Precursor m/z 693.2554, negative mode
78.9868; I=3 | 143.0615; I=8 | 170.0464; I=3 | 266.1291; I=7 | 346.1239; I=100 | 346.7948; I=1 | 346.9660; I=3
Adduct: [2M-H]-
Formula: C17H21N3O3S
Groups: amide, sulfone, benzene ring, pyrazole
Smiles: S(C)(=O)(=O)C1CCCC(NC(=O)c2c[nH]nc2-c2ccccc2)C1
Instrument: Bruker timsTOF Pro 2
Collision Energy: stepped 20/40/60 eV
Ccs: 255.3
